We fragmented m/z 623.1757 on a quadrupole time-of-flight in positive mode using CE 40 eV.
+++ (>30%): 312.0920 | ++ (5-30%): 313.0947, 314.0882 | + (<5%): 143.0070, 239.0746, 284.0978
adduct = [2M+H]+
formula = C14H15ClFN3O2
rdbe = 8
groups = lactam, tertiary amine, benzene ring, piperazine, aryl fluoride, aryl chloride
smiles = O=C1NCC2CN(Cc3cc(F)ccc3Cl)CCN2C1=O
